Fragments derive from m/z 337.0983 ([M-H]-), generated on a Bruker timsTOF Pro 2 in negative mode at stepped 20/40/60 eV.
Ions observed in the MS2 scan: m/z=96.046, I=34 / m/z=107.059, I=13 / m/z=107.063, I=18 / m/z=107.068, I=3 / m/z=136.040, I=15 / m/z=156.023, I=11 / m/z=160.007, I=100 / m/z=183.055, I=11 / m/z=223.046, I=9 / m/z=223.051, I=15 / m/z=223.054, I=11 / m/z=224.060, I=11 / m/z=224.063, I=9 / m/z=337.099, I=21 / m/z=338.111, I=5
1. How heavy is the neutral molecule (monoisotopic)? 338.1049
2. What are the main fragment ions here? 160.007 C5H6NO3S-; 107.063 C6H7N2-; 96.046 C5H6NO-
3. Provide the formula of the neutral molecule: C14H18N4O4S
4. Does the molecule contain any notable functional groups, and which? amide, sulfonamide, pyridine
5. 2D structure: n1oc(C)c(S(=O)(=O)N(C)CC(=O)Nc2cccc(C)n2)c1C
